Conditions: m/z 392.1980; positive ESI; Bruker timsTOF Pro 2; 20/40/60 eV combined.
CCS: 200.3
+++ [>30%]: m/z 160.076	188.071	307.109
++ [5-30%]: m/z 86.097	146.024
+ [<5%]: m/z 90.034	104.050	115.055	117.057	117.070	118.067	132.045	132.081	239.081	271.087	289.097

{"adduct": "[M+H]+", "formula": "C23H25N3O3", "groups": "amide, lactam, benzene ring", "smiles": "C1CCC(=O)N1c1cccc(C(=O)Nc2ccccc2C(=O)NC2CCCC2)c1", "name": "N-[2-(cyclopentylcarbamoyl)phenyl]-3-(2-oxopyrrolidin-1-yl)benzamide"}
